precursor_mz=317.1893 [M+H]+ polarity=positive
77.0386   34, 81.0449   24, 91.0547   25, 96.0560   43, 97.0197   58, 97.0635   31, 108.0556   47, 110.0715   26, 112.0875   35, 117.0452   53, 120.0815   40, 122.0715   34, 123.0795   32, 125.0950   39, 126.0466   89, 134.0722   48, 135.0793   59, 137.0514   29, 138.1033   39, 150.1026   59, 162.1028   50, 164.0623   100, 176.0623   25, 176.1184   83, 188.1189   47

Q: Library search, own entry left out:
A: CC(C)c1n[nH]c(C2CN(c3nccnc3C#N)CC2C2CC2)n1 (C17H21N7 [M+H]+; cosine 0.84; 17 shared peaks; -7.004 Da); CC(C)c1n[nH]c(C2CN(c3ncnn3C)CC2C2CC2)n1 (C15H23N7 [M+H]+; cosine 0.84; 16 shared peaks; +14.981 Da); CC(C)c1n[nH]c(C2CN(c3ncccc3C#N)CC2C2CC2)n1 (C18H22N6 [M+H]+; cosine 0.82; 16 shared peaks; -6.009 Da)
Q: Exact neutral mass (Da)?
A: 316.1812
Q: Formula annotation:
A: C16H21FN6
Q: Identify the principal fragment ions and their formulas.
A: 176.1184 C10H14N3+, 164.0623 C8H7FN3+, 126.0466 C5H5FN3+
Q: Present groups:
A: pyrrolidine, pyrimidine, aryl fluoride
Q: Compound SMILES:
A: CC(C)c1n[nH]c(C2CN(c3cc(F)ncn3)CC2C2CC2)n1
Q: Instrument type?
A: Bruker timsTOF Pro 2
Q: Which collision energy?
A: 60 eV
Q: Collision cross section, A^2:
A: 177.9
